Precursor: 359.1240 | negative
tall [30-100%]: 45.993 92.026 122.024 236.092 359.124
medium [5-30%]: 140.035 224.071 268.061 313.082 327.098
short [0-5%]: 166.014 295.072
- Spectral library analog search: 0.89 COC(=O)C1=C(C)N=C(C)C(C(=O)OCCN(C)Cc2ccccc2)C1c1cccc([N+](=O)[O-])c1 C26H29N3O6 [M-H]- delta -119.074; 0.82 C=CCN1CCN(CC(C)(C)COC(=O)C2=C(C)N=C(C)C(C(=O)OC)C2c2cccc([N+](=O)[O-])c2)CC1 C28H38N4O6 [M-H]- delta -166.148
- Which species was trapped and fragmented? [M-H]-
- Candidate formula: C18H20N2O6
- What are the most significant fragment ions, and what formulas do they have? 327.098 C17H15N2O5-, 313.082 C16H13N2O5-, 268.061 C15H10NO4-, 236.092 C12H14NO4-, 224.071 C14H10NO2-, 122.024 C6H4NO2-, 92.026 C6H4O-, 45.993 NO2-
- Can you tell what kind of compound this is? Organoheterocyclic compounds > Pyridines and derivatives > Hydropyridines
- SMILES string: CCOC(=O)C1=C(C)NC(C)=C(C(=O)OC)C1c1cccc([N+](=O)[O-])c1
- Name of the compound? nitrendipine
- Instrument: Orbitrap ID-X
- CE: NCE 20%
